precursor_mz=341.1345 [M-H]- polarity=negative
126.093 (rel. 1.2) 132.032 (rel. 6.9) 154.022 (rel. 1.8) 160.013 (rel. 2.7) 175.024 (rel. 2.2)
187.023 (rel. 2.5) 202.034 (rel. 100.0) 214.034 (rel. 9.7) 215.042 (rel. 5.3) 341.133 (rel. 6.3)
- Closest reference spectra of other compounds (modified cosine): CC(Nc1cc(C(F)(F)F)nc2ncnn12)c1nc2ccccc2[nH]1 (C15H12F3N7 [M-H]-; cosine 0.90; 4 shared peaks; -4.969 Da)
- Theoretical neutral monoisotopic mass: 342.1416
- Molecular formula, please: C14H17F3N6O
- Which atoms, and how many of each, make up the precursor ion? C14H16F3N6O-
- What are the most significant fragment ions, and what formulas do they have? 214.034 C7H3F3N5-, 202.034 C6H3F3N5-, 132.032 C5H2N5-
- What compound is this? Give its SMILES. O=C(CCNc1cc(C(F)(F)F)nc2ncnn12)N1CCCCC1
- Compound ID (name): 1-(piperidin-1-yl)-3-{[5-(trifluoromethyl)-[1,2,4]triazolo[1,5-a]pyrimidin-7-yl]amino}propan-1-one
- Which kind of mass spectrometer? Bruker timsTOF Pro 2
- Which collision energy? 40 eV
- Collision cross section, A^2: 174.0
